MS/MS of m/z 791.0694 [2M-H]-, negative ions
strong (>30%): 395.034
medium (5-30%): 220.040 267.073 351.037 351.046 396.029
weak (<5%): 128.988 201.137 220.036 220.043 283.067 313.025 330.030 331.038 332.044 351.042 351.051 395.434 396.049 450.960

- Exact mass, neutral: 396.0392
- Composition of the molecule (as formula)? C17H11F3N2O4S
- Which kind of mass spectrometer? Bruker timsTOF Pro 2
- Which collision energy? stepped 20/40/60 eV
- CCS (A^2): 252.4
